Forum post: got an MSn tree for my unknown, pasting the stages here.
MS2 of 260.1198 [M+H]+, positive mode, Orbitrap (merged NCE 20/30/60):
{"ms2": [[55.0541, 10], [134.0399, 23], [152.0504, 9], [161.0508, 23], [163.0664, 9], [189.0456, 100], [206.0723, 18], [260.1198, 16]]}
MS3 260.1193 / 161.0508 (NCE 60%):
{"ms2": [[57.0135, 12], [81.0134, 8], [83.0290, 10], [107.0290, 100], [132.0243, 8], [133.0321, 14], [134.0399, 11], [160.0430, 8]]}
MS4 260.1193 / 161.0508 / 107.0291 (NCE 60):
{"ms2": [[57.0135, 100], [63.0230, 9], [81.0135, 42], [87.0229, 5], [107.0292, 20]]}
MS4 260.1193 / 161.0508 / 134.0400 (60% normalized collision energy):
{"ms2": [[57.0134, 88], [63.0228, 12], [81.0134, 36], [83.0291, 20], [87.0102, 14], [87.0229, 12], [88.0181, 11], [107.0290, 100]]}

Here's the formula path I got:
C14H15FN3O+, minus C5H9NO gives C9H6FN2+, minus C2H2N2 gives C7H4F+
C14H15FN3O+, minus C5H9NO gives C9H6FN2+, minus CHN gives C8H5FN+
- Give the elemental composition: C14H14FN3O
- Which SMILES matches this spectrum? c1cc(-c2ccn[nH]2)cc(C(=O)NCC2CC2)c1F
